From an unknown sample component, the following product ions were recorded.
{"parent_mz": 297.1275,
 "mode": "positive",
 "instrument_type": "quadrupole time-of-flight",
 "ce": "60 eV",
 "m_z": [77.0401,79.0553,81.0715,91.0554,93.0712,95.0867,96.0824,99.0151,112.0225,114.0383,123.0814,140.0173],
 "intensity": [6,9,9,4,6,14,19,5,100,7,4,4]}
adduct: [M+H]+
formula: C14H20N2O3S
smiles: CCc1ncc(C(=O)N2CCCC(CCC(=O)O)C2)s1
